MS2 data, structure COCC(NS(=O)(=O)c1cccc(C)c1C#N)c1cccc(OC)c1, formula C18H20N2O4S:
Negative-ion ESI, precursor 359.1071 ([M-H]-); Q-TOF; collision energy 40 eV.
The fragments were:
116.051:999 130.066:48 132.046:67 180.013:404 235.088:86 248.095:24 263.119:20 279.114:83
CCS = 179.7
